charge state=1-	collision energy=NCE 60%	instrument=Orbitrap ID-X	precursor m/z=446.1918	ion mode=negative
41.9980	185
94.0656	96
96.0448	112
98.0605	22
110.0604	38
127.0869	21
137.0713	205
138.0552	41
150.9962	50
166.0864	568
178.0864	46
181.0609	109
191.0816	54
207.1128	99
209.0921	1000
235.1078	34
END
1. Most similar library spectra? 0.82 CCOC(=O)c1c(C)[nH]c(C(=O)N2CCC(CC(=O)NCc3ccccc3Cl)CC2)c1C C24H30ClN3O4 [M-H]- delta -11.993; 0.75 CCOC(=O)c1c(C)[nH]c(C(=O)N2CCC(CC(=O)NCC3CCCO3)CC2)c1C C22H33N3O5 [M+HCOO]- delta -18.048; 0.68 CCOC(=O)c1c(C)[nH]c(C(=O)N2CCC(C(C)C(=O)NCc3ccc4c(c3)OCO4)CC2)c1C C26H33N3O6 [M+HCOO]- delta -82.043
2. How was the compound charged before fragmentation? [M+HCOO]-
3. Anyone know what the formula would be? C21H27N3O5
4. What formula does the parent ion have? C22H28N3O7-
5. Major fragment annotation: 209.0921 C10H13N2O3-, 166.0864 C9H12NO2-, 137.0713 C7H9N2O-, 96.0448 C5H6NO-, 41.9980 CNO-
6. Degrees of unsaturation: 10
7. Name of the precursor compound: ETHYL 5-(3-{[(FURAN-2-YL)METHYL]CARBAMOYL}PIPERIDINE-1-CARBONYL)-2,4-DIMETHYL-1H-PYRROLE-3-CARBOXYLATE
8. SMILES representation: CCOC(=O)c1c(C)[nH]c(C(=O)N2CCCC(C(=O)NCc3ccco3)C2)c1C
